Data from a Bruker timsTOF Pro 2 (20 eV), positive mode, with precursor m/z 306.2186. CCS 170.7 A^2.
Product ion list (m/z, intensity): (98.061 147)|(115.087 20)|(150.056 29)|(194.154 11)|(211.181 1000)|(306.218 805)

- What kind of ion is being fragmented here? [M+H]+
- Neutral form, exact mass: 305.2103
- Assigned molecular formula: C17H27N3O2
- Can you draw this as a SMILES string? O=C(CCn1ccccc1=O)NCCNC1CCCCCC1
- Substance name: N-[2-(cycloheptylamino)ethyl]-3-(2-oxo-1,2-dihydropyridin-1-yl)propanamide
